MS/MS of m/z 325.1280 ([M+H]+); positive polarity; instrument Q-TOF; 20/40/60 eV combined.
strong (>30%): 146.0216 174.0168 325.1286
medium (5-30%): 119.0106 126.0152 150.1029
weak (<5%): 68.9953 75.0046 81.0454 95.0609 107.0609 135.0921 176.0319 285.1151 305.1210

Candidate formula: C15H15F3N4O
Can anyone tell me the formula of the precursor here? C15H16F3N4O+
Sum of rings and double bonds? 9
Structural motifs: amide, pyridine, piperidine, pyrazole, trifluoromethyl
Annotation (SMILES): O=C(c1cnccc1C(F)(F)F)N1CCC(c2ccn[nH]2)CC1
